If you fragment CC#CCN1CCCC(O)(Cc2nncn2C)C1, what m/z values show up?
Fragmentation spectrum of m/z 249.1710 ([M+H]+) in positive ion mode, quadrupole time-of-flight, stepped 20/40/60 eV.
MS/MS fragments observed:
high (> 30 %): m/z 98.069; 148.112; 152.107; 249.171
mid (5–30 %): m/z 70.066; 94.065; 96.081; 100.076; 112.076; 134.097; 209.140; 231.161
CCS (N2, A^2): 158.1
